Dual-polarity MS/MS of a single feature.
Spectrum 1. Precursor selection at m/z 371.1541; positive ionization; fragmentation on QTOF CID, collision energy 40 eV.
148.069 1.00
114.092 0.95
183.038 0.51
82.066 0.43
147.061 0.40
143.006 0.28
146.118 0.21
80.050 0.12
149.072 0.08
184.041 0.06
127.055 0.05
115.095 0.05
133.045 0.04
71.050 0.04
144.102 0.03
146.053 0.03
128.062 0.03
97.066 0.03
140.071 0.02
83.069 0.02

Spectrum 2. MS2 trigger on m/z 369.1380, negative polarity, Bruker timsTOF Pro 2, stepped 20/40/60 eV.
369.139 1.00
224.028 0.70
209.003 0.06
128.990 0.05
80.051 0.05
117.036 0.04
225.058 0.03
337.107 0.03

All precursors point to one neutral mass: 370.1468 from 371.1541 as [M+H]+; 370.1453 from 369.1380 as [M-H]-.
Question: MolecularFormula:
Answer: C18H24ClFN2O3
Question: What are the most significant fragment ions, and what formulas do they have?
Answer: from the [M+H]+ precursor, 183.038 C10H9ClF+, 148.069 C10H9F+, 147.061 C10H8F+, 114.092 C6H12NO+, 82.066 C5H8N+
Question: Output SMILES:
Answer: COCC1CC(OC)CN1C(=O)NC(c1ccc(F)c(Cl)c1)C1CC1
